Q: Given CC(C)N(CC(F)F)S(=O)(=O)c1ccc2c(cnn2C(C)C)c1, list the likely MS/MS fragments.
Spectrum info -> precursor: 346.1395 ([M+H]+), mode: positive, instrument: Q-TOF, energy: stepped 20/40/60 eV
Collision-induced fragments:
+++ (> 30 %)	118.054; 262.047; 304.094; 346.141
++ (5–30 %)	90.035; 117.046; 181.007
+ (≤ 5 %)	91.043; 133.041; 135.056
